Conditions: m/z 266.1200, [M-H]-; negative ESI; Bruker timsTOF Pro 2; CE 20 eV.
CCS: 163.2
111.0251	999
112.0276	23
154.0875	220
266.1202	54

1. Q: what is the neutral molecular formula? C14H18FNO3
2. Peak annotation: 154.0875 C8H12NO2-, 111.0251 C6H4FO-
3. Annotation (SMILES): O=C(O)C1CCCN1CCCOc1ccc(F)cc1
